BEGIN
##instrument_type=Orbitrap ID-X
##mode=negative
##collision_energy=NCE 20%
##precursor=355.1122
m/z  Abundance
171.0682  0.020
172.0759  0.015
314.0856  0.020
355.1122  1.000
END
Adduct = [M-H]-
Formula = C19H20N2O3S
Smiles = Cc1cc(C)cc(NS(=O)(=O)c2ccc(-c3c(C)noc3C)cc2)c1
Name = 4-(3,5-DIMETHYL-1,2-OXAZOL-4-YL)-N-(3,5-DIMETHYLPHENYL)BENZENE-1-SULFONAMIDE
